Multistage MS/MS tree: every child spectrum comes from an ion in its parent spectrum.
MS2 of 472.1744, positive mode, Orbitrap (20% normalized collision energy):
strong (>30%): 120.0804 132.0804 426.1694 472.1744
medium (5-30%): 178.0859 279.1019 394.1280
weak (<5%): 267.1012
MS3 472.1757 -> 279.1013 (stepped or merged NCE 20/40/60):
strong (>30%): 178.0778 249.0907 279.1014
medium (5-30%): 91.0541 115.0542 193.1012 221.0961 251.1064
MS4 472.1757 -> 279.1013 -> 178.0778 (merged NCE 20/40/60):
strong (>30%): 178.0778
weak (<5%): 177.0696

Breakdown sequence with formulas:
C28H26NO6+ -(C10H11NO3)-> C18H15O3+
Determine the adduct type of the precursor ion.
[M+H]+
Which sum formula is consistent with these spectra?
C28H25NO6
Identify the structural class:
Amino acids, peptides, and analogues
Identify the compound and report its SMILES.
Cc1c(Cc2ccccc2)c(=O)oc2cc(OCC(=O)NC(Cc3ccccc3)C(=O)O)ccc12
